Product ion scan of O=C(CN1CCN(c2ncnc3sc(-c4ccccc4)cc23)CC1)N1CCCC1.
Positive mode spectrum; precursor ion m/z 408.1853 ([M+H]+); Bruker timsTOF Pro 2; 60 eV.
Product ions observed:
MAJOR [> 30 %]: 254.075 [C14H12N3S+], 280.091 [C16H14N3S+], 211.033 [C12H7N2S+]
MODERATE [5–30 %]: 252.059 [C14H10N3S+], 228.061 [C12H10N3S+], 256.074, 186.038, 82.065 [C5H8N+], 227.063, 282.089, 140.050
MINOR [≤ 5 %]: 80.050 [C5H6N+], 84.081 [C5H10N+], 213.048 [C12H9N2S+], 265.067, 240.060 [C13H10N3S+]
